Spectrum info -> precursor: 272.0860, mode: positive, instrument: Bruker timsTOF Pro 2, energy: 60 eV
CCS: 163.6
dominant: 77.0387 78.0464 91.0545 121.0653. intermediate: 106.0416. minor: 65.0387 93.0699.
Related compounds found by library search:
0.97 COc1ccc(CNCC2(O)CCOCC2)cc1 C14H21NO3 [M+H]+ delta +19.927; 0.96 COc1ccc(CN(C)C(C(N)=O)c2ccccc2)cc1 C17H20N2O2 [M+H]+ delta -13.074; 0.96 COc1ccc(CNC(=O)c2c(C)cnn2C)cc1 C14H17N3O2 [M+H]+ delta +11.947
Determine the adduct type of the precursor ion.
[M+H]+
Formula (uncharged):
C14H13N3OS
Identify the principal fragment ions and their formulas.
121.0653 C8H9O+; 91.0545 C7H7+; 78.0464 C6H6+; 77.0387 C6H5+; 65.0387 C5H5+
Motif-indicating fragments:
121.0653 = methoxybenzyl; 91.0545 = benzyl/tropylium; 77.0387 = phenyl
Ring/double-bond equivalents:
10
Suggested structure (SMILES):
COc1ccc(CNc2ncnc3ccsc23)cc1
